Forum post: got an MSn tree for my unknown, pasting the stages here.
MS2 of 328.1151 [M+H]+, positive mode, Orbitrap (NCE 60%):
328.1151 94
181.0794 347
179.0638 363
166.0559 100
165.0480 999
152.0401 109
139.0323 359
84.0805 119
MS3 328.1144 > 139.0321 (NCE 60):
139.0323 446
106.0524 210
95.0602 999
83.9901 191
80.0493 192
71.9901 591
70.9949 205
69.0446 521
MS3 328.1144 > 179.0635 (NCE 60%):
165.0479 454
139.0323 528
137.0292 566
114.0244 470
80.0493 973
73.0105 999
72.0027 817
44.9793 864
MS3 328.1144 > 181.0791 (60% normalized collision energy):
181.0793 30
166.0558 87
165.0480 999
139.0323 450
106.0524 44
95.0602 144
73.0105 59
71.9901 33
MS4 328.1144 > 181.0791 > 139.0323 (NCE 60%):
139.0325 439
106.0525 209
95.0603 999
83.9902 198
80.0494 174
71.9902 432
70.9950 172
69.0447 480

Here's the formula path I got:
C14H22N3O2S2+ -(C8H15NO2S)-> C6H7N2S+
C14H22N3O2S2+ -(C5H11NO2S)-> C9H11N2S+
C14H22N3O2S2+ -(C5H9NO2S)-> C9H13N2S+ -(C3H6)-> C6H7N2S+
Predicted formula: C14H21N3O2S2. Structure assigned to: 1-{[2-METHYL-6-(PROPAN-2-YL)IMIDAZO[2,1-B][1,3]THIAZOL-5-YL]SULFONYL}PIPERIDINE. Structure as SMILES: Cc1cn2c(S(=O)(=O)N3CCCCC3)c(C(C)C)nc2s1.
